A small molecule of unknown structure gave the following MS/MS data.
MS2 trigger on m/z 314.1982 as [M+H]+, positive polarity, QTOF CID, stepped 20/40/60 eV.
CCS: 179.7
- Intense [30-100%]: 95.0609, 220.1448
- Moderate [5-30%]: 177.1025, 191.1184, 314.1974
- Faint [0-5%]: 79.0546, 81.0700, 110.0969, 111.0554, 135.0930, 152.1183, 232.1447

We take [M+H]+, so the intact neutral weighs 314.1982 - 1.0073 = 313.1909 Da.
Within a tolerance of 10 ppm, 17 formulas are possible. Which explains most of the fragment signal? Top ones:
C14H24FN5O2 -1.5 ppm, 99%
C17H23N5O +2.1 ppm, 100%
C15H28N3O2P -3.2 ppm, 99%
C16H27NO5 +6.4 ppm, 69%
C14H27N5OS -8.6 ppm, 99%
Candidate C17H23N5O preferred (+2.1 ppm, RDBE 9); candidates such as C14H24FN5O2 achieve the same coverage only with more heteroatom kinds.
Working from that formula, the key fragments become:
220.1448 C12H18N3O+, loss of C5H6N2
191.1184 C11H15N2O+, loss of C6H9N3
177.1025 C10H13N2O+, loss of C7H11N3
110.0969 C7H12N+, loss of C10H12N4O
95.0609 C5H7N2+, loss of C12H17N3O
With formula C17H23N5O, the structure that explains the spectrum is Cc1n[nH]cc1CN1CC2CCCC2(c2nnc(C3CC3)o2)C1.
